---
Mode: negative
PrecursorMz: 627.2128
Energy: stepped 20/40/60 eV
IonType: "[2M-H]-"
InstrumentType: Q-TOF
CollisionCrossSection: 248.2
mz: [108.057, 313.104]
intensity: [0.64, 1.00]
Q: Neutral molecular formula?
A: C12H13F3N6O
Q: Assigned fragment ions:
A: 108.057 C5H6N3-
Q: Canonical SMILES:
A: c1(NC(=O)NCc2cc(C(F)(F)F)nn2C)ccnnc1C
